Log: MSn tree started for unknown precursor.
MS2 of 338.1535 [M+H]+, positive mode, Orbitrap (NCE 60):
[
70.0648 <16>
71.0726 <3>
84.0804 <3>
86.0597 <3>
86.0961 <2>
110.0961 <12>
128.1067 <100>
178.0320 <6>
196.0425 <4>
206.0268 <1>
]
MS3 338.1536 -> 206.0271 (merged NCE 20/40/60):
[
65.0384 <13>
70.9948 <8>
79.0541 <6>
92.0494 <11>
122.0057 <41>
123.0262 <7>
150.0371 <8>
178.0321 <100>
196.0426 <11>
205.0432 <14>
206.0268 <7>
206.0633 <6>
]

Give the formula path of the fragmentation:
C16H24N3O3S+ -(C6H16N2O)-> C10H8NO2S+
Neutral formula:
C16H23N3O3S
Annotated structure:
CC1CN(CC(=O)Nc2sc3c(c2C(N)=O)CCC3)CC(C)O1
